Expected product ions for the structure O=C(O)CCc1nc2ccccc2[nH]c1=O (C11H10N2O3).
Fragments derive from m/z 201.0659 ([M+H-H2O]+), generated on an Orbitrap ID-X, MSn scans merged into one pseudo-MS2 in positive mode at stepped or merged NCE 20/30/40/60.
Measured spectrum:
| MZ | Abund | Annotation |
| --- | --- | --- |
| 51.0229 | 5 |  |
| 65.0385 | 11 |  |
| 75.0228 | 8 |  |
| 90.0337 | 8 |  |
| 92.0493 | 19 |  |
| 102.0337 | 5 |  |
| 120.0443 | 5 |  |
| 130.0399 | 8 |  |
| 145.0759 | 26 | C9H9N2+ |
| 155.0602 | 30 | C10H7N2+ |
| 173.0709 | 100 | C10H9N2O+ |
| 201.0658 | 17 | C11H9N2O2+ |
